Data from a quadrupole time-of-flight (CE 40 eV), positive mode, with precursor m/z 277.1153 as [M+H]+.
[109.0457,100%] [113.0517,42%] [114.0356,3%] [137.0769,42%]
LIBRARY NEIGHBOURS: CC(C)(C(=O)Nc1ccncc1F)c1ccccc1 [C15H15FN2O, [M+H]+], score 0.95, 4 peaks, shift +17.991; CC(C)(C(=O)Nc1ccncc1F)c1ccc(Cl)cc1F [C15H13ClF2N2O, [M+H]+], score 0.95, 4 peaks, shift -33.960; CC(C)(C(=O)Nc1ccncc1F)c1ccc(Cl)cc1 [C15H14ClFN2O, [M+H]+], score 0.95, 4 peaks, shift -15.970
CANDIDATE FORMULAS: C12H15F3N2O2 (-2.0 ppm), C15H14F2N2O (+2.2 ppm), C13H19F2O2P (-3.8 ppm), C9H16F4N2O3 (-6.1 ppm), C18H13FN2 (+6.3 ppm); 22 CHNOPSFCl formulas within 10 ppm
FORMULA: C15H14F2N2O
PRECURSOR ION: C15H15F2N2O+
SMILES: CC(C)(C(=O)Nc1ccncc1F)c1ccccc1F
